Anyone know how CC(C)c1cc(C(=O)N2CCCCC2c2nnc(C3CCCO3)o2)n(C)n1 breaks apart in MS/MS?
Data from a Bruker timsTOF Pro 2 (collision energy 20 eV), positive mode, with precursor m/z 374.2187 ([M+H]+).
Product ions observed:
151.0872: 61 "C8H11N2O+"
234.1606: 77 "C13H20N3O+"
291.1458: 6
374.2191: 100 "C19H28N5O3+"
CCS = 194.8
